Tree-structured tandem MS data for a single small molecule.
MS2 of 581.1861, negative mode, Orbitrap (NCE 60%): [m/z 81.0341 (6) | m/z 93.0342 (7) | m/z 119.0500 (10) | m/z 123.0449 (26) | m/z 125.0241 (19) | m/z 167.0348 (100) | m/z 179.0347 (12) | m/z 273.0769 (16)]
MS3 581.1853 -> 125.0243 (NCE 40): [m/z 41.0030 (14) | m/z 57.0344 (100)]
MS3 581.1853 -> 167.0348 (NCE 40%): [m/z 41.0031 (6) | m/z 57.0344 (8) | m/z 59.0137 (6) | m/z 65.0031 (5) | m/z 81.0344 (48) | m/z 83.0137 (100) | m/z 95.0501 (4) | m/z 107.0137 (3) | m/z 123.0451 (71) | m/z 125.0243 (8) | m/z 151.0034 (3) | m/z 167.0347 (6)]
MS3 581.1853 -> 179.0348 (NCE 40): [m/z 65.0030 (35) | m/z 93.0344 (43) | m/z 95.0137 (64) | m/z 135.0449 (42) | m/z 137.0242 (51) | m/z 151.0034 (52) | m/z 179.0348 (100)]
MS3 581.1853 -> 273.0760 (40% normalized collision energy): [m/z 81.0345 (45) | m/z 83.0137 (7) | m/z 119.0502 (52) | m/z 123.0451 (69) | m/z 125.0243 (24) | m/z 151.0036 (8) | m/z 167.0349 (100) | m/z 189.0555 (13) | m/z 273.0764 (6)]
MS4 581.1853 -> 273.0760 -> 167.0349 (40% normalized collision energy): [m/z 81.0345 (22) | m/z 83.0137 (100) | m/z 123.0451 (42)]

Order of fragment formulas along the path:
C27H33O14- -(C21H28O11)-> C6H5O3-
C27H33O14- -(C19H26O10)-> C8H7O4-
C27H33O14- -(C18H26O10)-> C9H7O4-
C27H33O14- -(C12H20O9)-> C15H13O5- -(C7H6O)-> C8H7O4-
{"adduct": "[M-H]-", "formula": "C27H34O14", "class": "Flavonoid glycosides", "smiles": "CC1OC(OC2C(Oc3cc(O)c(C(=O)CCc4ccc(O)cc4)c(O)c3)OC(CO)C(O)C2O)C(O)C(O)C1O", "name": "naringin dihydrochalcone"}
